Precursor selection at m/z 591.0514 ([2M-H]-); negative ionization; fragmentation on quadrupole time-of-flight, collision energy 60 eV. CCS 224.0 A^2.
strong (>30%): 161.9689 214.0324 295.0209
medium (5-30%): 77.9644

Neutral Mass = 296.0289
Formula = C12H12N2O3S2
Fragments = 161.9689 C4H4NO2S2-, 77.9644 NO2S-
Smiles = NS(=O)(=O)c1ccc(CNC(=O)c2ccccc2)s1
Name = N-[(5-sulfamoylthiophen-2-yl)methyl]benzamide
